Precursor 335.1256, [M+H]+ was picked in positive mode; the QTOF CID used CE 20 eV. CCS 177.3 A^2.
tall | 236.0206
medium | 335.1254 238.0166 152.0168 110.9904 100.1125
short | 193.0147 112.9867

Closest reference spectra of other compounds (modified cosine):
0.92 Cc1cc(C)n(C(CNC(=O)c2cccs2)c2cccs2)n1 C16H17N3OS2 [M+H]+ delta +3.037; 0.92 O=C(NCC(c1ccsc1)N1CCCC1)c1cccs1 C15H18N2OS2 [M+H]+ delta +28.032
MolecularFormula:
C17H22N2OS2
Present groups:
amide, tertiary amine, piperidine, thiophene
Canonical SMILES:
CC1CCN(C(CNC(=O)c2cccs2)c2cccs2)CC1
Common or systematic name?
N-[2-(4-methylpiperidin-1-yl)-2-(thiophen-2-yl)ethyl]thiophene-2-carboxamide
